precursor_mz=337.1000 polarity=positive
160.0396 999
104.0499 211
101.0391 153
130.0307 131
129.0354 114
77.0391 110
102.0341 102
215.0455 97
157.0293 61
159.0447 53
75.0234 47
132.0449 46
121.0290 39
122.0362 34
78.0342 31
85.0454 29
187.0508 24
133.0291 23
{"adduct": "[M+H]+", "candidate_formulas": "C16H14F2N2O4 (+1.7 ppm), C11H23ClF2N2OS2 (+5.6 ppm), C9H19F2N2O7P (+8.7 ppm); 93 CHNOPSFCl formulas within 10 ppm", "formula": "C16H14F2N2O4", "smiles": "O=C(OCC1CC(F)(F)C1)c1cc(-c2ccc3c(c2)OCO3)n[nH]1", "name": "(3,3-difluorocyclobutyl)methyl 3-(1,3-dioxaindan-5-yl)-1H-pyrazole-5-carboxylate", "instrument": "Bruker timsTOF Pro 2", "collision_energy": "60 eV", "ccs": "178.6"}
